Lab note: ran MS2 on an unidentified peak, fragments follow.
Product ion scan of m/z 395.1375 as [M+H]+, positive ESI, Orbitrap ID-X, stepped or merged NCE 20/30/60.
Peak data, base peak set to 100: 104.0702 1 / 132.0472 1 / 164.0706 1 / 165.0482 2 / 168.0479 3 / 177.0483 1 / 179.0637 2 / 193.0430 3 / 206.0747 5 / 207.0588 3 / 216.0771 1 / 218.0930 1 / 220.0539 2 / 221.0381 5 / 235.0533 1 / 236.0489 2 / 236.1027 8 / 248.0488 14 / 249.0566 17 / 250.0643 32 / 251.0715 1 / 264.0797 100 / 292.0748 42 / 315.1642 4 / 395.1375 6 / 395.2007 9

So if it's [M+H]+, the molecule itself is 395.1375 - 1.0073 = 394.1302 Da.
A 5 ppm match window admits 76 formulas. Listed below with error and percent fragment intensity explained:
C11H23N8O4PS +0.4 ppm, 92%
C14H20F2N4O7 +0.6 ppm, 89%
C16H24ClFN2O6 -1.2 ppm, 93%
C17H22N4O5S -2.2 ppm, 99%
Highest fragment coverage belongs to C17H22N4O5S, which deviates by -2.2 ppm and has RDBE 9.
MS2 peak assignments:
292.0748 C13H14N3O3S+, loss of C4H9NO2
264.0797 C12H14N3O2S+, loss of C5H9NO3
250.0643 C11H12N3O2S+, loss of C6H11NO3
248.0488 C11H10N3O2S+, loss of C6H13NO3
221.0381 C10H9N2O2S+, loss of C7H14N2O3
206.0747 C10H12N3S+, loss of C7H11NO5
Here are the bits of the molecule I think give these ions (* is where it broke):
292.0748 *C(=O)CSc1c(CC)cnc2c1c(=O)n(C)c(=O)n2C
264.0797 *CSc1c(CC)cnc2c1c(=O)n(C)c(=O)n2C
250.0643 *Sc1c(CC)cnc2c1c(=O)n(C)c(=O)n2C
248.0488 *Sc1c(CC)cnc2c1c(=O)n(C)c(=O)n2C
What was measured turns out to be CCOC(=O)CNC(=O)CSc1c(CC)cnc2c1c(=O)n(C)c(=O)n2C, i.e. C17H22N4O5S.
Be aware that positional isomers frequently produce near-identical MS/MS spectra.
